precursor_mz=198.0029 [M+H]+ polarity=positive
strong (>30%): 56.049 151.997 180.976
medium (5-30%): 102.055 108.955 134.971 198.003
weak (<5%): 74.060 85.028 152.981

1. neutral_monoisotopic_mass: 196.9955
2. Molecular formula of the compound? C5H11NO2Se
3. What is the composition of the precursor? C5H12NO2Se+
4. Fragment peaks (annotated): 180.976 C5H9O2Se+, 151.997 C4H10NSe+, 108.955 C2H5Se+, 102.055 C4H8NO2+, 56.049 C3H6N+
5. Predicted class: Organic acids and derivatives > Carboxylic acids and derivatives > Amino acids, peptides, and analogues
6. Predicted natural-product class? Amino acids and Peptides > Small peptides
7. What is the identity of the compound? L-selenomethionine
8. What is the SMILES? C(C[Se]C)C(N)C(=O)O
9. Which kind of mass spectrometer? Orbitrap ID-X
10. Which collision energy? 15% (normalized)
